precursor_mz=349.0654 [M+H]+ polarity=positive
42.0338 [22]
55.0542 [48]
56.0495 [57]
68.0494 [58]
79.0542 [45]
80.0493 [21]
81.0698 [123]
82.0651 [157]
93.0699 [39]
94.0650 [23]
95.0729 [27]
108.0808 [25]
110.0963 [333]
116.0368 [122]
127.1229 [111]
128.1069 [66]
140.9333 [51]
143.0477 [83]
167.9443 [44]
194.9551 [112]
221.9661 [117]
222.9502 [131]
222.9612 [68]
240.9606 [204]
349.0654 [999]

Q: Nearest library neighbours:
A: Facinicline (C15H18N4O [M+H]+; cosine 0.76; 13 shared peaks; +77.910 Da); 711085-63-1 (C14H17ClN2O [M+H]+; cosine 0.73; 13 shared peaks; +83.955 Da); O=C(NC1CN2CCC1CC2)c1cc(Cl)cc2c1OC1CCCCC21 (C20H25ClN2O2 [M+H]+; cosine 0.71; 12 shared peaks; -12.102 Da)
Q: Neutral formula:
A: C15H17BrN4O
Q: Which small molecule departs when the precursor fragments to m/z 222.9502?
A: C7H14N2
Q: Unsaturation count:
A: 9
Q: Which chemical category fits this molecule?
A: Benzenoids > Benzene and substituted derivatives > Benzoic acids and derivatives
Q: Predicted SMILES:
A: O=C(NC1CN2CCC1CC2)c1cc(Br)cc2[nH]cnc12
Q: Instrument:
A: Orbitrap ID-X, MSn scans merged into one pseudo-MS2
Q: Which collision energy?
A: stepped or merged NCE 20/40/60
